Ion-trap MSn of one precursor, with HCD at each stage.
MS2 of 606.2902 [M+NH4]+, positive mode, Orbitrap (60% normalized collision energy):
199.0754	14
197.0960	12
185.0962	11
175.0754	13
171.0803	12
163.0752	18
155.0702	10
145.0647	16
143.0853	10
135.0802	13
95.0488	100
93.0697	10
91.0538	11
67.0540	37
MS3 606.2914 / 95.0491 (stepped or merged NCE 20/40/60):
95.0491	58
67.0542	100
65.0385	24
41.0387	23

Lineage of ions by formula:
C31H44NO11+, minus C25H37NO10 gives C6H7O+
formula: C31H40O11
np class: Terpenoids > Triterpenoids > Limonoids
smiles: COC(=O)C(O)C1C(C)(C)C(OC(=O)C(C)C)C2(O)C(=O)C1(C)C1CCC3(C)C(c4ccoc4)OC(=O)CC3C13OC23
